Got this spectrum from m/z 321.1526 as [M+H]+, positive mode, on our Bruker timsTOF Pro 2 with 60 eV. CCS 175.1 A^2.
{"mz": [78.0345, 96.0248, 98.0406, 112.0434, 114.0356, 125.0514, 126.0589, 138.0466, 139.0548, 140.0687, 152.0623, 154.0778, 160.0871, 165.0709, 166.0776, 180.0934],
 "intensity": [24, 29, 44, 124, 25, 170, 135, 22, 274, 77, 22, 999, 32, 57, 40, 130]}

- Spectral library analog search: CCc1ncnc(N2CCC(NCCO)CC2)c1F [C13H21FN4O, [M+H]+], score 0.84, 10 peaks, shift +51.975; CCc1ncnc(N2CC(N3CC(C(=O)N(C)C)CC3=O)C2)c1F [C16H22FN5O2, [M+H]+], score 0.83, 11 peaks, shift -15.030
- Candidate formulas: C16H18F2N4O (+1.4 ppm), C16H21FN4S (-5.5 ppm), C13H22F2N4OS (-9.1 ppm); 38 CHNOPSFCl formulas within 10 ppm
- Formula: C16H18F2N4O
- Fragment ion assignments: 154.0778 C7H9FN3+, 139.0548 C8H8FO+, 125.0514 C6H6FN2+
- Output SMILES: CCc1ncnc(N2CCC(Oc3ncccc3F)CC2)c1F
